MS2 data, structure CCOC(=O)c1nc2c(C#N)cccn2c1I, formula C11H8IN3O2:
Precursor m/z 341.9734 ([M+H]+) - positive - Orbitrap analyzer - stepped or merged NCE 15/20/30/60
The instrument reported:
strong (>30%): 341.9732 313.9420 267.9364
medium (5-30%): 295.9323 159.0425 141.0319 131.0476 115.0289
weak (<5%): 257.9519 169.0269 121.0394 104.0367
